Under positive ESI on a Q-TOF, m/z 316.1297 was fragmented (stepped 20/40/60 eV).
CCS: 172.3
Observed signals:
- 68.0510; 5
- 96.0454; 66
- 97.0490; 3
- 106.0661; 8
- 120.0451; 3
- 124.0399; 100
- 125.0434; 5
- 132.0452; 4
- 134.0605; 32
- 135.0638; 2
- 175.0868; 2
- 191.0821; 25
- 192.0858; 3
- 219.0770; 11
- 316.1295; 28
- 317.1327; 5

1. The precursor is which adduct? [M+H]+
2. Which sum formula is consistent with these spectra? C16H17N3O4
3. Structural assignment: CNC(=O)C1CN(C(=O)c2oc(C)nc2C)c2ccccc2O1
